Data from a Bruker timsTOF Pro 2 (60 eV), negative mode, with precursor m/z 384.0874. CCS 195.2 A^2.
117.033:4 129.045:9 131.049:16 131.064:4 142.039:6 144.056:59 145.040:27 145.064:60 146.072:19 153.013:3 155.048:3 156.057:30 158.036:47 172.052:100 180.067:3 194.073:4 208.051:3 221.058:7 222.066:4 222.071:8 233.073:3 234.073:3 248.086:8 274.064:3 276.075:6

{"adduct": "[M-H]-", "formula": "C18H16ClN5O3", "groups": "amide; benzene ring; aryl chloride", "smiles": "Cc1c(NC(=O)c2cc(Cl)c3c(c2)OCCCO3)cccc1-n1cnnn1"}
